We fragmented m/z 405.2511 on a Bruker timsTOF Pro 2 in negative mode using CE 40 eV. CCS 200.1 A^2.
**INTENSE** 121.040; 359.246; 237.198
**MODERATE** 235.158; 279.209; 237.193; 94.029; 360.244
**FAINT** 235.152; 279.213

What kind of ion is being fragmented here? [M+HCOO]-. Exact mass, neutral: 360.2525. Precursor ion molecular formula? C21H33N4O4-. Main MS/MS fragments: 359.246 C20H31N4O2-; 279.209 C16H27N2O2-; 237.198 C14H25N2O-; 235.158 C12H19N4O-; 121.040 C6H5N2O-; 94.029 C5H4NO-. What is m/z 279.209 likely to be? C16H27N2O2-. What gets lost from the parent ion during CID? CH2O2 (formic acid from the adduct) to 359.246. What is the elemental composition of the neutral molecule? C20H32N4O2. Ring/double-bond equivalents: 7. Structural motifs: amide; pyrrolidine; imidazole. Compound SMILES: CC1CN(C(=O)CCc2c[nH]cn2)CC1CNC(=O)CC1CCCCC1. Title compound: rac-2-cyclohexyl-N-{[(3R,4S)-1-[3-(1H-imidazol-4-yl)propanoyl]-4-methylpyrrolidin-3-yl]methyl}acetamide.
